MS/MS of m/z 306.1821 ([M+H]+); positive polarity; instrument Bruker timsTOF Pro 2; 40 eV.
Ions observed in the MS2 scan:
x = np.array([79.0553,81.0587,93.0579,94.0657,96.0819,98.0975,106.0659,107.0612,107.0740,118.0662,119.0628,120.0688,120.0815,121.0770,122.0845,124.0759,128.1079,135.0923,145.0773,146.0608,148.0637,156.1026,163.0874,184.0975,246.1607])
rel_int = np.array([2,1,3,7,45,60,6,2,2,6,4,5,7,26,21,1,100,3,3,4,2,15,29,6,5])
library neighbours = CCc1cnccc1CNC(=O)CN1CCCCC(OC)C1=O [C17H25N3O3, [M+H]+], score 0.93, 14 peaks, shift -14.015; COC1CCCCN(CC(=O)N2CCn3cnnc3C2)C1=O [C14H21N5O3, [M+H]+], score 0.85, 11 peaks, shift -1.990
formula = C16H23N3O3
precursor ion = C16H24N3O3+
name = 2-(3-methoxy-2-oxoazepan-1-yl)-N-[(3-methylpyridin-4-yl)methyl]acetamide
smiles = c1(CNC(=O)CN2CCCCC(OC)C2=O)ccncc1C
